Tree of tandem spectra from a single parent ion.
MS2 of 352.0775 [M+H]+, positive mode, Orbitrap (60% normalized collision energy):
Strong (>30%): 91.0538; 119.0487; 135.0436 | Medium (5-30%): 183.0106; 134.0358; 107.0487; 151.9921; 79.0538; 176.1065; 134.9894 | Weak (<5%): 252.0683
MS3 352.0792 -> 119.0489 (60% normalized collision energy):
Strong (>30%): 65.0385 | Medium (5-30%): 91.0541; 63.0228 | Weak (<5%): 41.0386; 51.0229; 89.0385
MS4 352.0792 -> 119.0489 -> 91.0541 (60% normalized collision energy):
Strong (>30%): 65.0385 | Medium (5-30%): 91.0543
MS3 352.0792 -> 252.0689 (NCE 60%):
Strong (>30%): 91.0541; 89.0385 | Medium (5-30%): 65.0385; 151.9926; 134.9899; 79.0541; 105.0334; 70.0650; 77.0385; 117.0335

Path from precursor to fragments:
C15H18N3O3S2+ -(C7H11N3O2S2)-> C8H7O+ -(CO)-> C7H7+
C15H18N3O3S2+ -(C3H4N2S)-> C12H14NO3S+
FORMULA	C15H17N3O3S2
SMILES	Cc1ccc(C(=O)Nc2nccs2)cc1S(=O)(=O)N1CCCC1
